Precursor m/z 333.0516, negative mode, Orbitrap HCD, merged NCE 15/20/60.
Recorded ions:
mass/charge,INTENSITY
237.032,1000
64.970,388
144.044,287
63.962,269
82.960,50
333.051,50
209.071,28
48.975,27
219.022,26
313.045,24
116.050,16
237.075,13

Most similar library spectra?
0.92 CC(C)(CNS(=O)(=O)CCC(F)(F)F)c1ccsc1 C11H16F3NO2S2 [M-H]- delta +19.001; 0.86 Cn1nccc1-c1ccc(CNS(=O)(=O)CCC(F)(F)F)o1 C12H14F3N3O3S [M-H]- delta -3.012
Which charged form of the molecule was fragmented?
[M-H]-
Calculate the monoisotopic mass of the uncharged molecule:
334.0599
What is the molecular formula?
C13H13F3N2O3S
Label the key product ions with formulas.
144.044 C9H6NO-; 64.970 HO2S-; 63.962 O2S-
Give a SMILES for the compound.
O=S(=O)(CCC(F)(F)F)NCc1cncc(-c2ccco2)c1
